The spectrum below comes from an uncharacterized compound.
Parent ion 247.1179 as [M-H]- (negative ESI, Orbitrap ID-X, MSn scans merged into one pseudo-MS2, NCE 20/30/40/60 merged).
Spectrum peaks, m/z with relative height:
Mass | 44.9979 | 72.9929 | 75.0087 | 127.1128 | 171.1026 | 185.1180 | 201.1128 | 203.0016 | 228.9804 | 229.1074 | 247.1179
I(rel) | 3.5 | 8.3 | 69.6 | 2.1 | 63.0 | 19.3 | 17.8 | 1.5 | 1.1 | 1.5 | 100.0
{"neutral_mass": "248.1260", "formula": "C11H20O6", "rdbe": "2", "smiles": "O=C(O)CCCCCCCC(O)C(O)C(=O)O", "name": "2,3-Dihydroxyundecanedioic acid"}
